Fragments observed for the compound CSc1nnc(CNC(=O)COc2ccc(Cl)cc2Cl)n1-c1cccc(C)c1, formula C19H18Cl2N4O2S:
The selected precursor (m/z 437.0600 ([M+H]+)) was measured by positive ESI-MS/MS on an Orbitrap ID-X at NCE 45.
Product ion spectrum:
strong (>30%): 218.0748 [C11H12N3S+] 233.0857
medium (5-30%): 105.0699 131.0730 145.0761 170.0715 [C10H8N3+] 171.0794 174.9714 [C7H5Cl2O+] 191.0638 203.0513 204.0592 [C10H10N3S+] 206.0749 [C10H12N3S+] 212.0819 [C12H10N3O+] 219.0825 [C11H13N3S+] 235.1014 [C11H15N4S+] 245.0618
